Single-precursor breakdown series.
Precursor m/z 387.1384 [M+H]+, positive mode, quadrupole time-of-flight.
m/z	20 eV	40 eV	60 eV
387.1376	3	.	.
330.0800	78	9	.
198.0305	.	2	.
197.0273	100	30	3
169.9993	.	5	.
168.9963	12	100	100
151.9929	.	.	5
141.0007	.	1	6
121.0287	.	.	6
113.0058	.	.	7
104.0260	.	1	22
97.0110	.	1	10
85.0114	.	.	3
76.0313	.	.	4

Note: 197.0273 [C9H9O3S+] is the top peak at low CE, replaced by 168.9963 [C7H5O3S+] once the energy is high.
FRAGMENTS: 330.0800 C17H16NO4S+, 197.0273 C9H9O3S+, 168.9963 C7H5O3S+, 104.0260 C7H4O+, 97.0110 C5H5S+
FORMULA: C20H22N2O4S
SMILES: CCS(=O)(=O)c1ccccc1C(=O)Nc1cc(C(=O)NC2CC2)ccc1C
